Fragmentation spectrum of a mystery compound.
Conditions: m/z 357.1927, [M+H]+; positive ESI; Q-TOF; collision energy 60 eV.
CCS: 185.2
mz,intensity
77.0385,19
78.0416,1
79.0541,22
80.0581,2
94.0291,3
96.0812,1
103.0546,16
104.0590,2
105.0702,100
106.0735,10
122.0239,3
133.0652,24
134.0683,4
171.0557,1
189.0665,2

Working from [M+H]+: M = 357.1927 - 1.0073 = 356.1854 Da.
How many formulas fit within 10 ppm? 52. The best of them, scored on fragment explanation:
C16H25FN4O4 -1.6 ppm, 99%
C19H24N4O3 +1.6 ppm, 99%
C13H25N8O2P +4.5 ppm, 99%
Tied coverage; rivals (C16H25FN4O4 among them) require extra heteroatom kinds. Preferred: C19H24N4O3, +1.6 ppm, RDBE 10.
Product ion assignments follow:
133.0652 C9H9O+, loss of C10H16N4O2
105.0702 C8H9+, loss of C11H16N4O3
103.0546 C8H7+, loss of C11H18N4O3
79.0541 C6H7+, loss of C13H18N4O3
77.0385 C6H5+, loss of C13H20N4O3; phenyl
Assign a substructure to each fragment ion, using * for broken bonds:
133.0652 *C(=O)c1cccc(C)c1C
105.0702 *c1cccc(C)c1C
103.0546 *c1cccc(C)c1C
So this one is 2,3-dimethyl-N-{1-[(3-methyl-1,2,4-oxadiazol-5-yl)methyl]-2-oxoazepan-3-yl}benzamide, C19H24N4O3, with SMILES Cc1noc(CN2CCCCC(NC(=O)c3cccc(C)c3C)C2=O)n1.
